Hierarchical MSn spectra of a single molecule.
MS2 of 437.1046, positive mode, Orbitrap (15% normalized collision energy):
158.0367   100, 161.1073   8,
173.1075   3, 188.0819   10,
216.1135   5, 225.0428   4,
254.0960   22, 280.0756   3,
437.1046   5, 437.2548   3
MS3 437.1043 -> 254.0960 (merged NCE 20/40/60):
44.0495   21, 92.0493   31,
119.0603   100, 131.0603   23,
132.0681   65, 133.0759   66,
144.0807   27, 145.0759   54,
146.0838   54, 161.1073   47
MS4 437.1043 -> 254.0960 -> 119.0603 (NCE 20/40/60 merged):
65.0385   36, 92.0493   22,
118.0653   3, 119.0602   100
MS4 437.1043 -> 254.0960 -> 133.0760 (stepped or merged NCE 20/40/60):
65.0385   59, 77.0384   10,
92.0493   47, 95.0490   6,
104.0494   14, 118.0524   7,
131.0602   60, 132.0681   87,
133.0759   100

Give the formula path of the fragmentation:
C19H22ClN4O4S+ -(C8H6ClNO2)-> C11H16N3O2S+ -(C4H9NO2S)-> C7H7N2+
C19H22ClN4O4S+ -(C8H6ClNO2)-> C11H16N3O2S+ -(C3H7NO2S)-> C8H9N2+
Adduct: [M+H]+
Formula: C19H21ClN4O4S
Smiles: COc1ccc(Cl)cc1NC(=O)NCCN1c2ccccc2N(C2CC2)S1(=O)=O
